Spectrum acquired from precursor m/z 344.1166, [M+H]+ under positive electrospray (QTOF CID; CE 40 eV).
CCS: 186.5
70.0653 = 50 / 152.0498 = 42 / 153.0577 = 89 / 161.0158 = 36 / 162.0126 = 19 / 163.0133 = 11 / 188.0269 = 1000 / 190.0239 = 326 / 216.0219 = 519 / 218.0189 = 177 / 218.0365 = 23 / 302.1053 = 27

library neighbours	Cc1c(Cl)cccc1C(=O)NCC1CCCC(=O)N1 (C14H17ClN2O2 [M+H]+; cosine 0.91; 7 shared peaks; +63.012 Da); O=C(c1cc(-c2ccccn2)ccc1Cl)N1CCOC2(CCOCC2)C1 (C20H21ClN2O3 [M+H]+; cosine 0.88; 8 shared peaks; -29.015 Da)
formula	C18H18ClN3O2
fragments	216.0219 C12H7ClNO+, 188.0269 C11H7ClN+, 153.0577 C11H7N+
diagnostic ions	70.0653 = pyrrolinium (proline/pyrrolidine immonium)
smiles	CC(=O)NC1CCN(C(=O)c2cncc(-c3ccc(Cl)cc3)c2)C1
name	N-{1-[5-(4-chlorophenyl)pyridine-3-carbonyl]pyrrolidin-3-yl}acetamide
